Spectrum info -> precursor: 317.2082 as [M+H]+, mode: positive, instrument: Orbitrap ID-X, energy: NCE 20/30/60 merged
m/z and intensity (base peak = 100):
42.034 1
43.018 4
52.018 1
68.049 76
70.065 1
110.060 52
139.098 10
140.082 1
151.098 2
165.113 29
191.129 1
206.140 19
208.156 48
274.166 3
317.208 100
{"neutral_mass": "316.2012", "precursor_ion": "C16H25N6O+", "fragments": "208.156 C10H18N5+; 206.140 C10H16N5+; 165.113 C8H13N4+; 110.060 C6H8NO+; 68.049 C4H6N+", "formula": "C16H24N6O", "rdbe": "8", "groups": "tertiary amine; aniline nitrogen; piperazine; pyrimidine", "smiles": "Cc1noc(C)c1CN1CCN(c2nccc(N(C)C)n2)CC1"}
